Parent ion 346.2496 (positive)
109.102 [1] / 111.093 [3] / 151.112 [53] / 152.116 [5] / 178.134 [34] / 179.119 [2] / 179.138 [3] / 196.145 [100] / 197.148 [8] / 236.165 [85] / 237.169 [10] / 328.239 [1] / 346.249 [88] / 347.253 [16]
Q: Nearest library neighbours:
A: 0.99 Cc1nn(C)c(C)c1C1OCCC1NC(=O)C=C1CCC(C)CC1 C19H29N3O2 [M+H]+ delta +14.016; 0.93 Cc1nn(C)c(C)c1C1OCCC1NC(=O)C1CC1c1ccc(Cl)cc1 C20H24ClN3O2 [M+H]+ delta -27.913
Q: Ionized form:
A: [M+H]+
Q: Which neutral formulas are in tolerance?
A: C17H32FN3O3 (-1.3 ppm), C20H31N3O2 (+2.0 ppm), C15H32ClN7 (+4.5 ppm), C17H32F5N (-9.2 ppm), C25H31N (-9.6 ppm); 15 CHNOPSFCl formulas within 10 ppm
Q: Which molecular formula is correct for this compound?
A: C20H31N3O2
Q: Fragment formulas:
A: 236.165 C14H22NO2+; 196.145 C10H18N3O+; 151.112 C10H15O+
Q: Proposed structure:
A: Cc1nn(C)c(C)c1C1OCCC1NC(=O)C=C1CCC(C)(C)CC1
Q: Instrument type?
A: Bruker timsTOF Pro 2
Q: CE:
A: 20 eV
Q: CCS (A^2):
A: 193.0
